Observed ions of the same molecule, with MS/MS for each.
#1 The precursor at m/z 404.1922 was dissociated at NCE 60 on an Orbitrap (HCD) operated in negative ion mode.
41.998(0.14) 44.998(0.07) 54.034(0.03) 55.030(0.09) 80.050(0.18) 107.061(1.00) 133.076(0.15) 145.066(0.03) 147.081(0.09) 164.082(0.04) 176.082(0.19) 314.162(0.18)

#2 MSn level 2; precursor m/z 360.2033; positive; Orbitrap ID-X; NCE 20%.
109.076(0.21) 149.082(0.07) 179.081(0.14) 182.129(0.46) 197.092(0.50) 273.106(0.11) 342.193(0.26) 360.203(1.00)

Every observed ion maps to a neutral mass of 359.1940 from 404.1922 as [M+HCOO]-; 359.1960 from 360.2033 as [M+H]+.
- Anyone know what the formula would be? C18H25N5O3
- Formula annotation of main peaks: from the [M+H]+ precursor, 342.193 C18H24N5O2+; 182.129 C9H16N3O+; 179.081 C9H11N2O2+; 109.076 C6H9N2+
- Structural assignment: Cc1noc(C2(C)CCN(C(=O)c3n[nH]c4c3CC(C)OC4C)CC2)n1
